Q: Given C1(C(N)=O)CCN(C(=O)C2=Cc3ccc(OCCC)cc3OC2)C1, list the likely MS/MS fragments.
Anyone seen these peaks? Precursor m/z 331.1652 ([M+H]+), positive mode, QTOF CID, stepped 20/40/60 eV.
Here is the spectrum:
91.0548 70 C7H7+
103.0549 49 C8H7+
119.0496 25 C8H7O+
131.0499 83 C9H7O+
147.0445 328 C9H7O2+
175.0397 977 C10H7O3+
217.0869 999 C13H13O3+
CCS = 184.7
